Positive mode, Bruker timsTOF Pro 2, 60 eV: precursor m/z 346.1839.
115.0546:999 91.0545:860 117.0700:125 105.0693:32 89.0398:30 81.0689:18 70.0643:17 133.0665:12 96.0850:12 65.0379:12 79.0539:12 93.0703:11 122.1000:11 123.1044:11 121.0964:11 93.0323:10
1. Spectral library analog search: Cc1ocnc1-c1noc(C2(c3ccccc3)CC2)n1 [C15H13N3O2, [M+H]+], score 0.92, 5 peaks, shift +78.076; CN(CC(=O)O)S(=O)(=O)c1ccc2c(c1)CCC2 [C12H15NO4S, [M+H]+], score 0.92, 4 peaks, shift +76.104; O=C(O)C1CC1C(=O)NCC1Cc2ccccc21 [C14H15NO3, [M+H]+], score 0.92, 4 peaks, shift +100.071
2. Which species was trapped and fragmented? [M+H-H2O]+
3. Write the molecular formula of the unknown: C20H29NO3S
4. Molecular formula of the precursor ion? C20H28NO2S+
5. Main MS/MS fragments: 117.0700 C9H9+, 115.0546 C9H7+, 105.0693 C8H9+, 91.0545 C7H7+
6. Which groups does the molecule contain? alcohol, sulfonamide, benzene ring, pyrrolidine
7. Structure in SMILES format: CC1CCC(O)C(C2CCCN2S(=O)(=O)c2ccc(C3CC3)cc2)C1
8. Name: 2-[1-(4-cyclopropylbenzenesulfonyl)pyrrolidin-2-yl]-4-methylcyclohexan-1-ol
